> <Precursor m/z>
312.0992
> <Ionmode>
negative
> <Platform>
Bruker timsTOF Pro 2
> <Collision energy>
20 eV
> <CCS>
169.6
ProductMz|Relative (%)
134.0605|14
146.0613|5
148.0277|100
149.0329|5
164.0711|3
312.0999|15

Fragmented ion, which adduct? [M-H]-
Formula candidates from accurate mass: C16H15N3O4 (+0.7 ppm), C13H19ClF3NO2 (+2.7 ppm), C13H22ClF2NOS (-4.4 ppm), C11H15F4N3O3 (+4.9 ppm); 46 CHNOPSFCl formulas within 10 ppm
Formula: C16H15N3O4
Formula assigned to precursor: C16H14N3O4-
Annotate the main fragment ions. 148.0277 C7H4N2O2-, 146.0613 C9H8NO-, 134.0605 C8H8NO-
Which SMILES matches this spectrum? OCC1CN(Cc2nc(-c3ccco3)no2)c2ccccc2O1
